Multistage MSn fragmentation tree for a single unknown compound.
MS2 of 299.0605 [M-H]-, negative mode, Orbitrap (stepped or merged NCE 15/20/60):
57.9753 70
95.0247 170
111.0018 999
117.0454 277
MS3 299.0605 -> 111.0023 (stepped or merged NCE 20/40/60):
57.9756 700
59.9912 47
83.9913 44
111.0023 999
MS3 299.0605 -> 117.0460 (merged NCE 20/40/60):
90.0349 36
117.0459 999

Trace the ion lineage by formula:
C14H11N4O2S- -(C10H8N2O2)-> C4H3N2S-
C14H11N4O2S- -(C7H6N2O2S)-> C7H5N2-
Formula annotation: C14H12N4O2S. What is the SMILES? N#Cc1cccc(NC(=O)OCCSc2ncccn2)c1.
